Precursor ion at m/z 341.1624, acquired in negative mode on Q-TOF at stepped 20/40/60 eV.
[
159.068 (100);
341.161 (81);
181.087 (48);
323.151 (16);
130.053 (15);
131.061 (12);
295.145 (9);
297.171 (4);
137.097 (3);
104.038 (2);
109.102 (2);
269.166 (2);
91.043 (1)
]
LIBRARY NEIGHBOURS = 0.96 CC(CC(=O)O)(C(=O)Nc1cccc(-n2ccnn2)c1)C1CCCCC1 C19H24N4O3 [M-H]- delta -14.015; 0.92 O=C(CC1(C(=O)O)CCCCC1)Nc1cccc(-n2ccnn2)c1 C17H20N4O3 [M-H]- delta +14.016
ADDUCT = [M-H]-
NEUTRAL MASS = 342.1692
FORMULA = C18H22N4O3
GROUPS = carboxylic acid, amide, benzene ring
SMILES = O=C(CC1(C(=O)O)CCCCCC1)Nc1cccc(-n2ccnn2)c1
